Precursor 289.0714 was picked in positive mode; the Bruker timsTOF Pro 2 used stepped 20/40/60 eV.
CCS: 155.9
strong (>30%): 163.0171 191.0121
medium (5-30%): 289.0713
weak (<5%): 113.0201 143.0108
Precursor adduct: [M+H]+. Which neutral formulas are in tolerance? C7H14ClFN4O5 (+1.6 ppm), C11H8F4N4O (+2.4 ppm), C15H12O6 (+2.6 ppm), C14H13N2O3P (-7.8 ppm); 51 CHNOPSFCl formulas within 10 ppm. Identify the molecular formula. C11H8F4N4O. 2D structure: Cc1nc(NC(=O)c2ccc(F)cc2C(F)(F)F)n[nH]1.
